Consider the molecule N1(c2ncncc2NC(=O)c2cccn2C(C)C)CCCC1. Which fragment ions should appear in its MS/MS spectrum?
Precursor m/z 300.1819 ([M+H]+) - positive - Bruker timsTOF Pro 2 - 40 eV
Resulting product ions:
**TALL, above 30% of base peak** 191.094
**MEDIUM, 5-30%** 94.029, 136.076, 149.046
**SHORT, below 5%** 122.035, 137.046, 165.114
